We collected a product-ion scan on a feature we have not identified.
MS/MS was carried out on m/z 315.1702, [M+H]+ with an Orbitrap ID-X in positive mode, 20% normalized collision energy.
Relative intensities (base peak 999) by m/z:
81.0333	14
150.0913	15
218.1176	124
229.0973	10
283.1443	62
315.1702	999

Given [M+H]+, one obtains M = 315.1702 - 1.0073 = 314.1629 Da.
Candidates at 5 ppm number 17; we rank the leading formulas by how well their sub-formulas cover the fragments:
C18H22N2O3 -0.4 ppm, 100%
C13H23ClN6O +2.3 ppm, 100%
C11H22N8OS -2.6 ppm, 100%
C12H23N6O2P +2.9 ppm, 100%
Parsimony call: C18H22N2O3 (-0.4 ppm, RDBE 9) beats C13H23ClN6O, which covers the fragments equally but needs more heteroatom kinds.
Major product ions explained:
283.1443 C17H19N2O2+, loss of methanol (CH4O)
218.1176 C13H16NO2+, loss of C5H7NO
Fragment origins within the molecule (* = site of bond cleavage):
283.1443 *C1CCN(c2ccc(C(=O)NCc3ccco3)cc2)CC1
218.1176 *C(=O)c1ccc(N2CCC(OC)CC2)cc1
The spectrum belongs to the C18H22N2O3 compound COC1CCN(c2ccc(C(=O)NCc3ccco3)cc2)CC1.
